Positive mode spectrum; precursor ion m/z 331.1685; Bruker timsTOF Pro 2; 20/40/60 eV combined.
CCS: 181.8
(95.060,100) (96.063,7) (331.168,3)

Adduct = [M+H]+
Candidate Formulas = C10H27ClN6O2S (+2.3 ppm), C16H19FN6O (+2.4 ppm), C16H27FN2S2 (+3.8 ppm), C13H23FN6OS (-7.8 ppm); 48 CHNOPSFCl formulas within 10 ppm
Formula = C16H19FN6O
Precursor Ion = C16H20FN6O+
Fragments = 95.060 C5H7N2+
Smiles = O=C(NCC1CC(F)CN1Cc1cnn(C)c1)c1cc(C#N)c[nH]1
